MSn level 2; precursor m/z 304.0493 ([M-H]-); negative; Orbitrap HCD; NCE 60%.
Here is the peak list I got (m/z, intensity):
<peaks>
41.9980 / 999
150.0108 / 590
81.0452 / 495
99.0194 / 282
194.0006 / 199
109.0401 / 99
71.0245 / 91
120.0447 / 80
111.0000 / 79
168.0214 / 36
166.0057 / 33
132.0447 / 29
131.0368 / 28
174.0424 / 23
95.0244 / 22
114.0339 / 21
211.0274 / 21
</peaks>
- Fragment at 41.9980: CNO-
- Name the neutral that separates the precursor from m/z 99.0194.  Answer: C11H8ClNO
- Formula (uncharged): C14H12ClN3O3
- Anyone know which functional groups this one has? amide; benzene ring; furan; aryl chloride
- Structure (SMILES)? O=C(CNC(=O)c1ccc(Cl)cc1)NN=Cc1ccoc1
